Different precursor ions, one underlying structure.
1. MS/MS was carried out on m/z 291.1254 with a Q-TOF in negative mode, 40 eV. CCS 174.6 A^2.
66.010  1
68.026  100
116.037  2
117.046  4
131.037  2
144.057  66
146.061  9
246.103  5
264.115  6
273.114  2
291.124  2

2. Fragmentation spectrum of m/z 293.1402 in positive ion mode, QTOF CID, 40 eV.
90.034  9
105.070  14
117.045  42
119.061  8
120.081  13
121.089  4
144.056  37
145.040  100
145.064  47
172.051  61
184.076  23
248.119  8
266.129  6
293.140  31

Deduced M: 292.1327 from 291.1254 as [M-H]-; 292.1329 from 293.1402 as [M+H]+.
{"formula": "C17H16N4O", "fragments": "from the [M+H]+ precursor, 172.051 C9H6N3O+, 144.056 C8H6N3+, 120.081 C8H10N+, 105.070 C8H9+, 90.034 C6H4N+", "smiles": "Cc1ccc(C)c(NC(=O)c2cccc(-n3cncn3)c2)c1", "name": "N-(2,5-dimethylphenyl)-3-(1H-1,2,4-triazol-1-yl)benzamide"}
